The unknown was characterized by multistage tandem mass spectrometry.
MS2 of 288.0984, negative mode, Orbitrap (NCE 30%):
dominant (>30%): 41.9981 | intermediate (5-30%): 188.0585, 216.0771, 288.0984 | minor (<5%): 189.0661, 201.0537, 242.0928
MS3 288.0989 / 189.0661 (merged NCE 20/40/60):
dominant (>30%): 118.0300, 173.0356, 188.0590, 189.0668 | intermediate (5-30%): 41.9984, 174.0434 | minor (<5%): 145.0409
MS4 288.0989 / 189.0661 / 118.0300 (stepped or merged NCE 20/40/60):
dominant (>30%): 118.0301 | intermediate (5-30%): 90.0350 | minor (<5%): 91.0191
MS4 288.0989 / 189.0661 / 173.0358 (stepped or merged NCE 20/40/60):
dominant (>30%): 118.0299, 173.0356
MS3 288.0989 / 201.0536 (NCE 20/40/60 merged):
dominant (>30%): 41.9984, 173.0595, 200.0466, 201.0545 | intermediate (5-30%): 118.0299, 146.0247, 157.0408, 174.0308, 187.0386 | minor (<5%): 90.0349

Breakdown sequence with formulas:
C14H14N3O4-, minus C4H5NO2 gives C10H9N2O2-, minus CH4 gives C9H5N2O2-
C14H14N3O4-, minus C4H7O2 gives C10H7N3O2-
Adduct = [M-H]-
Formula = C14H15N3O4
Smiles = COc1cccc(-c2noc(N3CCCC3C(=O)O)n2)c1
